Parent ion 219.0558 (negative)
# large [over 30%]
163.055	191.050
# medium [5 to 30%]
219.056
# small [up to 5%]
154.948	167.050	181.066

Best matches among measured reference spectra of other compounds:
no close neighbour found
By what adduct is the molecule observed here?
[M-H]-
Formula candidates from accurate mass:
C6H12N4O3S (+0.3 ppm), C14H8N2O (-2.7 ppm), C7H5FN8 (+4.3 ppm); 5 CHNOPSFCl formulas within 5 ppm
Deduce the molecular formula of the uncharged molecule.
C14H8N2O
Compound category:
Anthracenes
Chemical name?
pyrazolanthrone
What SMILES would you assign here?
O=C1c2ccccc2-c2n[nH]c3cccc1c23
MS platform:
Orbitrap ID-X
Which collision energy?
NCE 60
